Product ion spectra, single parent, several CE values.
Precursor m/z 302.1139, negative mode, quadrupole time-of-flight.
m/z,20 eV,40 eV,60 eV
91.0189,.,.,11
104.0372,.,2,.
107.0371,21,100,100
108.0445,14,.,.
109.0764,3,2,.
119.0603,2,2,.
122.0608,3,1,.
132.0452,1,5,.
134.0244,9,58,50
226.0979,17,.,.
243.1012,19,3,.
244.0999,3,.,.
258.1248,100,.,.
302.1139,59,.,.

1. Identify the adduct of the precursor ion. [M-H]-
2. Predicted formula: C15H17N3O4
3. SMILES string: COc1cc(C(=O)O)ccc1NC(=O)CCc1cnn(C)c1
4. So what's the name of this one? 3-methoxy-4-[3-(1-methyl-1H-pyrazol-4-yl)propanamido]benzoic acid
